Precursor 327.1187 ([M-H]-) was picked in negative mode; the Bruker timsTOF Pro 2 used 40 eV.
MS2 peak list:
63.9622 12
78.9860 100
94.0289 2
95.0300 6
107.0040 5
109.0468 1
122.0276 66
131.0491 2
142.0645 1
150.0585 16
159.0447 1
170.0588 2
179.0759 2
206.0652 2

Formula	C15H21FN2O3S
Smiles	N(C(=O)CS(=O)(=O)N(CC)CC)C1CC1c1ccccc1F
